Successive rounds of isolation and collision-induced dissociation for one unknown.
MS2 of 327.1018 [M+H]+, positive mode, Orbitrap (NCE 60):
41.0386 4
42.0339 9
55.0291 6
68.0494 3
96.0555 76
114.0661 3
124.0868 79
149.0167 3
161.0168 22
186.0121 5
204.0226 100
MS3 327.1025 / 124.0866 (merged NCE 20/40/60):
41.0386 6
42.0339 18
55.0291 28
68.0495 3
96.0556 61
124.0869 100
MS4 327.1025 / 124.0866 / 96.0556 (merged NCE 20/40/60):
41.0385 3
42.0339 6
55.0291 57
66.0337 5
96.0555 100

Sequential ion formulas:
C15H15N6OS+, minus C9H5N3OS gives C6H10N3+, minus C2H4 gives C4H6N3+
What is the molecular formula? C15H14N6OS
Identify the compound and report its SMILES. n1cccc2c1sc1c(=O)n(Cc3nn(CC)nc3C)cnc12
